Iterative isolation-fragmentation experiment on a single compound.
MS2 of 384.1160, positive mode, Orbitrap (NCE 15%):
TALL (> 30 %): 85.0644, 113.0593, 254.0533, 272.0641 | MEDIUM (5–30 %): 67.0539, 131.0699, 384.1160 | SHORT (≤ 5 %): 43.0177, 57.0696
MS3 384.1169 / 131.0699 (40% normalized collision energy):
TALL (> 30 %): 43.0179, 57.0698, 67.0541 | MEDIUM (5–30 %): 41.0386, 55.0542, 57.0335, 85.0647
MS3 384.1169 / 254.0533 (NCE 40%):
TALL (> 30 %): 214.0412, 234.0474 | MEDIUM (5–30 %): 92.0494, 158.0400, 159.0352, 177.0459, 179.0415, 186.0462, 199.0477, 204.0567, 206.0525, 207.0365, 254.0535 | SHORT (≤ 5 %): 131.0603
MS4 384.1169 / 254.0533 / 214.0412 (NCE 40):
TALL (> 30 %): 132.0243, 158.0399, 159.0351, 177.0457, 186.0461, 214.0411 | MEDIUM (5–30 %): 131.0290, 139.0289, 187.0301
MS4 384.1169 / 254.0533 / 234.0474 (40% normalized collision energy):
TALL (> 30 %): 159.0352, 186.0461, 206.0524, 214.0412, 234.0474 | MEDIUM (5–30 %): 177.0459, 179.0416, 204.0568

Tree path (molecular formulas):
C17H17F3N3O4+, minus C6H10O3 gives C11H7F3N3O+, minus F2H2 gives C11H5FN3O+
C17H17F3N3O4+, minus C6H10O3 gives C11H7F3N3O+, minus FH gives C11H6F2N3O+
Which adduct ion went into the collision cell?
[M+H]+
What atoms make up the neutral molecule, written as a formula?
C17H16F3N3O4
Structure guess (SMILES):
O=C(O)c1cnn(-c2cccc(NC(=O)C3CCCOC3)c2)c1C(F)(F)F
